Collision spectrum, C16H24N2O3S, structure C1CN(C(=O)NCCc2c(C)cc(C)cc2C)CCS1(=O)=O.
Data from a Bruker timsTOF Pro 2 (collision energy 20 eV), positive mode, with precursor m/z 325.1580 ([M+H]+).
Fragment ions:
strong (>30%): 136.0427 [C4H10NO2S+] 147.1171 [C11H15+]
medium (5-30%): 190.1227 [C12H16NO+]
weak (<5%): 325.1586 [C16H25N2O3S+]
